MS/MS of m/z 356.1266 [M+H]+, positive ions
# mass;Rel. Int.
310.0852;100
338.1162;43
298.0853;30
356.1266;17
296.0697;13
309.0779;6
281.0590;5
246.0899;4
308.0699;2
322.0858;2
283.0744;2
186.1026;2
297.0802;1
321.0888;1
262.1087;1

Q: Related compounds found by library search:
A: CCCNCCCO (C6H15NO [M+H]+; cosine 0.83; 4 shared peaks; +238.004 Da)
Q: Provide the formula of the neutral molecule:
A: C18H18ClN5O
Q: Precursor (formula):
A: C18H19ClN5O+
Q: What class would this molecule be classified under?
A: Benzenoids > Benzene and substituted derivatives > Aniline and substituted anilines
Q: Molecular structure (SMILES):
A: c1ccc(Nc2nccc(-c3ccnc(NCCCO)c3)n2)cc1Cl
Q: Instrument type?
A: Orbitrap ID-X
Q: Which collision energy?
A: 45% (normalized)
